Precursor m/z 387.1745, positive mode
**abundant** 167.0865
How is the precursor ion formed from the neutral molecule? [M+H]+. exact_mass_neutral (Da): 386.1664. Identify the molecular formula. C21H26N2O3S. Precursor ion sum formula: C21H27N2O3S+. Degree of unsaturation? 10. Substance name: 3-[4-(diphenylmethyl)piperazin-1-yl]-4-hydroxy-1lambda6-thiolane-1,1-dione. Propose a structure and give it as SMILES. c1(C(c2ccccc2)N2CCN(C3CS(=O)(=O)CC3O)CC2)ccccc1. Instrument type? Bruker timsTOF Pro 2. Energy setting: 20 eV. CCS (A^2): 192.7.
